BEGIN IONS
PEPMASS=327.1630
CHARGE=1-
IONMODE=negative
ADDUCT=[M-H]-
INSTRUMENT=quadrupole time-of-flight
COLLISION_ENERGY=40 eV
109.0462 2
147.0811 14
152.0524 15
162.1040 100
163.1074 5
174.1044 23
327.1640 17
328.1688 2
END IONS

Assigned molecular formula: C18H21FN4O
Structure, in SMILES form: Cc1ccc(C(=O)N2CCC(c3n[nH]c(C4CC4)n3)CC2)cc1F
